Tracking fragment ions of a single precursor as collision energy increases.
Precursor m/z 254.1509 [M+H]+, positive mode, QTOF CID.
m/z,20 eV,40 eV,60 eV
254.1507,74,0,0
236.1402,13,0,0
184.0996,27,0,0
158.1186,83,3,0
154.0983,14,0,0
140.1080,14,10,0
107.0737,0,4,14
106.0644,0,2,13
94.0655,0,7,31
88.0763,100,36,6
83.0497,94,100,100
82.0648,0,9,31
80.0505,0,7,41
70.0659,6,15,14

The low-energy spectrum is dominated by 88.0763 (C4H10NO+), the high-energy spectrum by 83.0497 (C5H7O+).
{"fragments": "236.1402 C12H18N3O2+; 158.1186 C8H16NO2+; 154.0983 C7H12N3O+; 140.1080 C8H14NO+; 107.0737 C7H9N+; 106.0644 C7H8N+; 94.0655 C6H8N+; 88.0763 C4H10NO+", "formula": "C12H19N3O3", "smiles": "CC1CN(C(=O)NCCC#N)CC2(CCOC2)O1", "name": "N-(2-cyanoethyl)-7-methyl-2,6-dioxa-9-azaspiro[4.5]decane-9-carboxamide"}
